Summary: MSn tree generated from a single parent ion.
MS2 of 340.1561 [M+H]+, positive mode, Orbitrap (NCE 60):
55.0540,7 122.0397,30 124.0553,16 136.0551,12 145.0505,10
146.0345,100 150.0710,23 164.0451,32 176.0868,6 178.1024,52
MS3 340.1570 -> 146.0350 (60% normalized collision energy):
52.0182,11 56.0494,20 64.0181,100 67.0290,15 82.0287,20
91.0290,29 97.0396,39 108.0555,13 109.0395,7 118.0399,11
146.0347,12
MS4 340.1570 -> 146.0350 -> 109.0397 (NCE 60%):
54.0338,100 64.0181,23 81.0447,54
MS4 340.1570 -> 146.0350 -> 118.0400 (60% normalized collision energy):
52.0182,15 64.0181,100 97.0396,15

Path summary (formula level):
C18H19FN5O+ -(C11H15FN2)-> C7H4N3O+ -(CO)-> C6H4N3+
Elemental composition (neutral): C18H18FN5O. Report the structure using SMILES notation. O=C(NC1CCCN(c2ccccc2F)C1)c1cnn2cccnc12.
